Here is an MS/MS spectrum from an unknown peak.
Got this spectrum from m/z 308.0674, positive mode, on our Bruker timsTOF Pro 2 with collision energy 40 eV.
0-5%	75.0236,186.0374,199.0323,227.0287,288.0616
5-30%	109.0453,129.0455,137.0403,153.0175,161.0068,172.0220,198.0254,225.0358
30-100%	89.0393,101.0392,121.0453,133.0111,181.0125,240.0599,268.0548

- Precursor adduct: [M+H]+
- Determine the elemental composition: C14H11F2N3OS
- Inferred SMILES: O(c1ccccc1-c1csc(-c2cnn(C)c2)n1)C(F)F
